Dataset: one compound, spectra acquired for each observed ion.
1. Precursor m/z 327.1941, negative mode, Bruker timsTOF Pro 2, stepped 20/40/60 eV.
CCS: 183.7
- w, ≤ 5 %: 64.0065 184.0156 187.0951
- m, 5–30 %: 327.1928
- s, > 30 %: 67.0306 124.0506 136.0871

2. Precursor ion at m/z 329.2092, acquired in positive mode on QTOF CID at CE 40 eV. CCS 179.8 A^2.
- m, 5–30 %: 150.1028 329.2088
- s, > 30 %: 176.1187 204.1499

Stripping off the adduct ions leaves 328.2014 from 327.1941 as [M-H]-; 328.2019 from 329.2092 as [M+H]+.
Based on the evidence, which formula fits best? C17H24N6O. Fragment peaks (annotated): from the [M-H]- precursor, 136.0871 C7H10N3-, 124.0506 C5H6N3O-, 67.0306 C3H3N2-, 64.0065 C3N2-. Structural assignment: CCc1nc(C)cc(N2CCCC(n3ccc(C(=O)NC)n3)C2)n1.
